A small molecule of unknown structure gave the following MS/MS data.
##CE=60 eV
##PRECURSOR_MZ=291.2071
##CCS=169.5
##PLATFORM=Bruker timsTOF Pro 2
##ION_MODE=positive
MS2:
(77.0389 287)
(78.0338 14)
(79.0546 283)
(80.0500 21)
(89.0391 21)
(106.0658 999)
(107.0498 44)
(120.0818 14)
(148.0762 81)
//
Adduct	[M+H]+
Diagnostic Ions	77.0389 = phenyl
Formula	C17H26N2O2
Groups	amide; tertiary amine; benzene ring
Smiles	CC(=O)Nc1cccc(CN(C(C)C)C2CCOCC2)c1
Name	N-(3-{[(oxan-4-yl)(propan-2-yl)amino]methyl}phenyl)acetamide
